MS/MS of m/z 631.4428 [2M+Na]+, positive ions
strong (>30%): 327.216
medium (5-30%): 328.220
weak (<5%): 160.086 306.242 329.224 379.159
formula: C17H28N4O
fragments: 327.216 C17H28N4NaO+
smiles: CC1CCC(C)(CNC(=O)N2CCC(n3cccn3)C2)CC1
instrument: Bruker timsTOF Pro 2
collision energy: 60 eV
ccs: 249.7
